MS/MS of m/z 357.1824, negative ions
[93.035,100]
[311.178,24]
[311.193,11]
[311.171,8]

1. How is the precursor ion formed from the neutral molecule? [M+HCOO]-
2. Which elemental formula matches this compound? C19H24N2O2
3. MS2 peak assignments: 311.178 C19H23N2O2-; 93.035 C6H5O-
4. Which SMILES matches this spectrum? CC(CCc1ccccc1)NC(=O)NCCOc1ccccc1
5. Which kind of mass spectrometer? Bruker timsTOF Pro 2
6. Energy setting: 20 eV
7. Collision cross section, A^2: 196.2
